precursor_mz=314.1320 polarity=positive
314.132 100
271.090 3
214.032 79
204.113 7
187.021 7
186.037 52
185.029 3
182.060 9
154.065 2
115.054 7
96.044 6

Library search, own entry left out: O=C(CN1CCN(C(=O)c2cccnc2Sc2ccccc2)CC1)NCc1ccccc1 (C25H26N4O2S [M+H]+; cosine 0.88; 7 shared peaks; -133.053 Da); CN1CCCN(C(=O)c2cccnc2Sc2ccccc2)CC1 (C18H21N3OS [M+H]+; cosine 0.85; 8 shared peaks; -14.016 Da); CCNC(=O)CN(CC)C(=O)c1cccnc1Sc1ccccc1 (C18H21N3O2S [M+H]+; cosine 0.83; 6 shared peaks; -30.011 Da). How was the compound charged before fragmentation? [M+H]+. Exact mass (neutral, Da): 313.1249. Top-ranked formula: C17H19N3OS. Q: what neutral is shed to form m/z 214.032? C5H12N2. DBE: 10. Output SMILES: CN1CCN(C(=O)c2cccnc2Sc2ccccc2)CC1. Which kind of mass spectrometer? Orbitrap ID-X. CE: stepped or merged NCE 15/20/30/60.
